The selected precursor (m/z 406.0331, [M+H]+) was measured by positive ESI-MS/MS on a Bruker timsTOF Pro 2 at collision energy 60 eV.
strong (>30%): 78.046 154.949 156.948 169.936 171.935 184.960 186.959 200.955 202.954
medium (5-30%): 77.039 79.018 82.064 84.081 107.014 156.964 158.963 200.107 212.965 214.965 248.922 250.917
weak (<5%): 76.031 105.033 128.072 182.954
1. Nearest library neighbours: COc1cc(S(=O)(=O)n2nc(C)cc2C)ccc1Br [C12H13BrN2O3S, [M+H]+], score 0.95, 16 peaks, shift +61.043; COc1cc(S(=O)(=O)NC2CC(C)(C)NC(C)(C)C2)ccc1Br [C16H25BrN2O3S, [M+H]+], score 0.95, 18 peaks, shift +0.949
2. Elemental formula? C15H20BrNO5S
3. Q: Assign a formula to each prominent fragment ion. 248.922 C7H6BrO3S+; 184.960 C7H6BrO+; 169.936 C6H3BrO+; 156.964 C6H6Br+; 154.949 C6H4Br+; 107.014 C6H3O2+; 78.046 C6H6+; 77.039 C6H5+
4. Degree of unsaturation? 6
5. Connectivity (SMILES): C1(C(=O)OCC)CCCN(S(=O)(=O)c2ccc(Br)c(OC)c2)C1
